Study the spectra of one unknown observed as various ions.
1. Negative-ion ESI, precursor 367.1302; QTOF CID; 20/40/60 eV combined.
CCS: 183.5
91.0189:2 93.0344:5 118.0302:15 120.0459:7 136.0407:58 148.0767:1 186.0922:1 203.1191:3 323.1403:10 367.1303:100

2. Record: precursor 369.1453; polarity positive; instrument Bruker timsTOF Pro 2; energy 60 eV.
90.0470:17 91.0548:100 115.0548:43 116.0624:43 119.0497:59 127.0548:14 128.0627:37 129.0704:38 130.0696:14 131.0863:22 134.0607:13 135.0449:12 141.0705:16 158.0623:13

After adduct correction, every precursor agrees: 368.1375 from 367.1302 as [M-H]-; 368.1380 from 369.1453 as [M+H]+.
Formula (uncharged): C20H20N2O5. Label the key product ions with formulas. from the [M-H]- precursor, 323.1403 C19H19N2O3-, 136.0407 C7H6NO2-, 120.0459 C7H6NO-, 118.0302 C7H4NO-, 93.0344 C6H5O-. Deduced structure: NC(=O)c1ccccc1OCc1cccc(C(=O)N(CC(=O)O)C2CC2)c1.
